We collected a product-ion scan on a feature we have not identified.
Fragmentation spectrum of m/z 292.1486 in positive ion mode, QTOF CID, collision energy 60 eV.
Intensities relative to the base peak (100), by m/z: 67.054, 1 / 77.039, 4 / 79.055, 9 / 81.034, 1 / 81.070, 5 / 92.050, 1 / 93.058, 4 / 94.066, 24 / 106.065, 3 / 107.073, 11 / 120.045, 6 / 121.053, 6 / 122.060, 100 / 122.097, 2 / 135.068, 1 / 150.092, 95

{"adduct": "[M+H]+", "formula": "C15H21N3OS", "name": "1-ethyl-N-(4-ethyl-5-methyl-1,3-thiazol-2-yl)-2,5-dimethyl-1H-pyrrole-3-carboxamide", "smiles": "CCc1nc(NC(=O)c2cc(C)n(CC)c2C)sc1C"}
